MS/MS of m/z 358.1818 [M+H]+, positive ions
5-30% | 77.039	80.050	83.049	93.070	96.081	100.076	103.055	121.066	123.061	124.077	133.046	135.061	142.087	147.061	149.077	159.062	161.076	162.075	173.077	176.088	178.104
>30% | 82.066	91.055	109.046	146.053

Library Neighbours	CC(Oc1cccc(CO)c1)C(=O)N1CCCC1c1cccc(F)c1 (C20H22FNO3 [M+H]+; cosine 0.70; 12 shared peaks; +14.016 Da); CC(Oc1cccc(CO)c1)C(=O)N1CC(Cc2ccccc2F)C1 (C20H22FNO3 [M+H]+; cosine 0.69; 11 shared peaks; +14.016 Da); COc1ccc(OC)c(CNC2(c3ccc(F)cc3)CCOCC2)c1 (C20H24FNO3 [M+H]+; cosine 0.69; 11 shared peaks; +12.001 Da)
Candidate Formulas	C12H26F2N5O3P (+1.1 ppm), C21H24FNO3 (+1.4 ppm), C11H22F3N7O3 (+2.5 ppm), C14H27N7S2 (-6.8 ppm), C12H28ClN5O5 (-9.4 ppm); 51 CHNOPSFCl formulas within 10 ppm
Formula	C21H24FNO3
Precursor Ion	C21H25FNO3+
Fragments	146.053 C10H7F+; 109.046 C7H6F+; 100.076 C5H10NO+; 91.055 C7H7+; 82.066 C5H8N+
Groups	amide; alcohol; benzene ring; pyrrolidine; aryl fluoride
Smiles	c1ccc(OCC(=O)N2CCC(CO)(Cc3ccc(F)cc3)C2)cc1C
Instrument	Bruker timsTOF Pro 2
Collision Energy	60 eV
Ccs	185.9
